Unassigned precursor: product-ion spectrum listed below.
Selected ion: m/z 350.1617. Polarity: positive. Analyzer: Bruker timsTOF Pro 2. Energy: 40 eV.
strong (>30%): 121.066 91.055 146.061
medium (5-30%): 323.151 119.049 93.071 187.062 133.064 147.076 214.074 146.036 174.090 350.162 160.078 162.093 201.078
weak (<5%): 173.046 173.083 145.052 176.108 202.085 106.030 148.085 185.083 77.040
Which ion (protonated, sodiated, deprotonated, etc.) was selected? [M+H]+
From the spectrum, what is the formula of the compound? C19H19N5O2
Connectivity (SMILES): COc1ccccc1CN(C(=O)c1ccnc(-n2cncn2)c1)C1CC1
